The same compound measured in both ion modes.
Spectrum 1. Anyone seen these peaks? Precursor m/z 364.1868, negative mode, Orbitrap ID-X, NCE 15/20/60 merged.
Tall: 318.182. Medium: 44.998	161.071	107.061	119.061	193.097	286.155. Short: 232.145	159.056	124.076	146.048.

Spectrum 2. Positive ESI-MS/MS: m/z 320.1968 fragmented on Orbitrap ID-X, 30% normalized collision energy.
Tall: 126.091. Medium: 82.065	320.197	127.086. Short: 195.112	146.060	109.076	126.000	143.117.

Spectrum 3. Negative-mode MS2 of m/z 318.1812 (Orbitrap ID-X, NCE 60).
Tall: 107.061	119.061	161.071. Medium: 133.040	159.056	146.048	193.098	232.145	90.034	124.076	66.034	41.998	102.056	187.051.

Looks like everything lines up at 319.1886 from 364.1868 as [M+HCOO]-, 319.1895 from 320.1968 as [M+H]+, 319.1885 from 318.1812 as [M-H]- neutral.
{"formula": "C17H25N3O3", "fragments": "from the [M+HCOO]- precursor, 318.182 C17H24N3O3-, 193.097 C10H13N2O2-, 161.071 C9H9N2O-, 119.061 C7H7N2-, 107.061 C6H7N2-", "smiles": "COC(C)C(=O)Nc1cccc(NC(=O)CCC2CCNC2)c1"}
